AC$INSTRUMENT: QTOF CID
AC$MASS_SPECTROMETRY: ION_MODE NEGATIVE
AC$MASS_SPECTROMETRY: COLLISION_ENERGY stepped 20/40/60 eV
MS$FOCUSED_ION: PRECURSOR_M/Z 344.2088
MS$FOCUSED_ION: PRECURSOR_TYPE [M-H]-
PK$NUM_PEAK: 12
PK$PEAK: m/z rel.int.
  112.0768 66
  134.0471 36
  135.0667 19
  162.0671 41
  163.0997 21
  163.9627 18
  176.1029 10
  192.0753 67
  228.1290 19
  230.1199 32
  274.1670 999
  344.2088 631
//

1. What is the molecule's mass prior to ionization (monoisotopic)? 345.2165
2. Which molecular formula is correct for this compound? C18H27N5O2
3. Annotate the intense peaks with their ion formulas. 274.1670 C14H20N5O-, 162.0671 C8H8N3O-, 112.0768 C6H10NO-
4. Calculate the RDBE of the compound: 8
5. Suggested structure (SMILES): CCCC(=O)N1CCCC(C(=O)Nc2cncnc2N2CCCC2)C1
